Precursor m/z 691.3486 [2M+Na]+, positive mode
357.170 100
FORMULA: C20H22N4O
FRAGMENTS: 357.170 C20H22N4NaO+
INSTRUMENT: Bruker timsTOF Pro 2
COLLISION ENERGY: 60 eV
CCS: 266.7
